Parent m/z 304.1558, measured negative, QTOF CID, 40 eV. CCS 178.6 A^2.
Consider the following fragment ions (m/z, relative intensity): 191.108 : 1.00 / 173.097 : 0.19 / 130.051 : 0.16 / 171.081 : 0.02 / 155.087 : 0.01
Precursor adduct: [M-H]-. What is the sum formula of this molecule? C17H23NO4. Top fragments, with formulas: 173.097 C12H13O-; 130.051 C5H8NO3-. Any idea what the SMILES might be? O=C(O)C1COCCN1C(=O)CCCCc1ccc(C)cc1. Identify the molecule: 4-[5-(4-methylphenyl)pentanoyl]morpholine-3-carboxylic acid.
